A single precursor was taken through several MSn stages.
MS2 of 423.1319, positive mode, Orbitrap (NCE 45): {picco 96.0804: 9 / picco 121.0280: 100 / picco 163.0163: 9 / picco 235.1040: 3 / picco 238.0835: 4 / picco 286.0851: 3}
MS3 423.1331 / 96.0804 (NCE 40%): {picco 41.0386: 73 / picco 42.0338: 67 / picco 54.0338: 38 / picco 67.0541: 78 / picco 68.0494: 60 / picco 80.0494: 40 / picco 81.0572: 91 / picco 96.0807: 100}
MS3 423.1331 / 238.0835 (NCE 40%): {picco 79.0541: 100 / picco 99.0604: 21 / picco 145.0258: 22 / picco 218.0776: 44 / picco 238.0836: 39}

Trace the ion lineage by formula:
C21H19F4N2O3+, minus C15H9F4NO3 gives C6H10N+
C21H19F4N2O3+, minus C8H8FNO3 gives C13H11F3N+
1. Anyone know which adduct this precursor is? [M+H]+
2. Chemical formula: C21H18F4N2O3
3. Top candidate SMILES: O=C1NCC2(CCN(C(=O)C(F)(F)c3cc(F)cc(F)c3)CC2)Oc2ccccc21
